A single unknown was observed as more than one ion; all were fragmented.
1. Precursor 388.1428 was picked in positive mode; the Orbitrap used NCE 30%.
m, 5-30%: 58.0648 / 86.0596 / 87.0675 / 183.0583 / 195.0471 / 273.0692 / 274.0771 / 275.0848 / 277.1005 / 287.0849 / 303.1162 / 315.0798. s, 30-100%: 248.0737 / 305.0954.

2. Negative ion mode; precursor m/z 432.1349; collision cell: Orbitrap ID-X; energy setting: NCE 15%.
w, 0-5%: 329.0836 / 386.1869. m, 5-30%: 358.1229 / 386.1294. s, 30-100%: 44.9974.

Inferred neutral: 387.1355 from 388.1428 as [M+H]+; 387.1367 from 432.1349 as [M+HCOO]-
- Composition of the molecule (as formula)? C18H21N5O3S
- MS2 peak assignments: from the [M+H]+ precursor, 86.0596 C4H8NO+; 58.0648 C3H8N+
- Candidate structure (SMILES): CCNC(=O)Cn1cc(-c2csc(-c3ccc(OCC)c(OC)c3)n2)nn1
